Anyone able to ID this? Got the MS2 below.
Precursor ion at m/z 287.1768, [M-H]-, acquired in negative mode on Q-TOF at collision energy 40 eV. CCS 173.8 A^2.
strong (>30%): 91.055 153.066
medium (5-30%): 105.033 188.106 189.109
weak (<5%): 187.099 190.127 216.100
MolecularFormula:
C17H24N2O2
Structure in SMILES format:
C1CC1CNC(=O)CNC(=O)c1ccccc1CC(C)C
